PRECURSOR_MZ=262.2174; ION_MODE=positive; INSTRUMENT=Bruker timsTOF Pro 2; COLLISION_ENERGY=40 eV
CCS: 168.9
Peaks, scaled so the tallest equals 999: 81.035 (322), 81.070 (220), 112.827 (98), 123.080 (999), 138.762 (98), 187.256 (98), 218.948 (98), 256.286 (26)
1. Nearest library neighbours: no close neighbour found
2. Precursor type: [M+H-CH3OH]+
3. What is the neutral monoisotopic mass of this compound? 293.2355
4. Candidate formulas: C15H32FNO3 (-1.0 ppm), C18H31NO2 (+2.9 ppm), C13H32ClN5 (+5.8 ppm); 6 CHNOPSFCl formulas within 10 ppm
5. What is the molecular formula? C18H31NO2
6. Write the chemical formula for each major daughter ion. 123.080 C8H11O+, 81.070 C6H9+, 81.035 C5H5O+
7. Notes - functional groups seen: amide, methoxy
8. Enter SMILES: COCCC1(CNC(=O)C2C3CCCCC32)CCCCC1
